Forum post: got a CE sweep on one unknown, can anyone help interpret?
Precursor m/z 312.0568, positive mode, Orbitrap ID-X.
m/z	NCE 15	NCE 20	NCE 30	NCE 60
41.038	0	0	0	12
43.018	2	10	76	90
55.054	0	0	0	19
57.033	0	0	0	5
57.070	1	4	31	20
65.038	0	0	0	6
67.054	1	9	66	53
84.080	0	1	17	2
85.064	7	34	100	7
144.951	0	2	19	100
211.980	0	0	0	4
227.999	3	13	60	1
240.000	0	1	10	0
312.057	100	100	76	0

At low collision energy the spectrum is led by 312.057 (C13H15ClN3O2S+); at high energy, 144.951 (C5H2ClOS+) takes over.
Adduct	[M+H]+
Fragments	227.999 C8H7ClN3OS+, 144.951 C5H2ClOS+, 85.064 C5H9O+, 67.054 C5H7+, 57.070 C4H9+, 55.054 C4H7+, 43.018 C2H3O+, 41.038 C3H5+
Formula	C13H14ClN3O2S
Smiles	O=C(Nc1cnn(CC2CCCO2)c1)c1ccc(Cl)s1
